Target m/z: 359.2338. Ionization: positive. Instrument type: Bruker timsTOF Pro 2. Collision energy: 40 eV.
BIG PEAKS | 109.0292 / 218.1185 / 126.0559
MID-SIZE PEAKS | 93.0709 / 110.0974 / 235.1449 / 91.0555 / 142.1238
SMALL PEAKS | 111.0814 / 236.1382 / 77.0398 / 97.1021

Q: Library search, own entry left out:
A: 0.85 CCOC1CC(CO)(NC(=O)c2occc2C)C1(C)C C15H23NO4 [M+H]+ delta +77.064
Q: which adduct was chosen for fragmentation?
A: [M+H]+
Q: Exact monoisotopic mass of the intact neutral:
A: 358.2256
Q: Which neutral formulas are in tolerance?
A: C21H30N2O3 (+2.5 ppm), C15H31N6O2P (+5.3 ppm), C10H30N8O6 (-6.4 ppm); 29 CHNOPSFCl formulas within 10 ppm
Q: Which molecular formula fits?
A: C21H30N2O3
Q: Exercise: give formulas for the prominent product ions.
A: 218.1185 C13H16NO2+, 126.0559 C6H8NO2+, 110.0974 C7H12N+, 109.0292 C6H5O2+, 93.0709 C7H9+
Q: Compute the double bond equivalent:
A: 8
Q: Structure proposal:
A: CCC1(C)CC(C(=O)NC23CCCC2N(C(=O)c2cc(C)co2)CC3)C1
Q: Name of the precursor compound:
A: 3-ethyl-3-methyl-N-[1-(4-methylfuran-2-carbonyl)-octahydrocyclopenta[b]pyrrol-3a-yl]cyclobutane-1-carboxamide
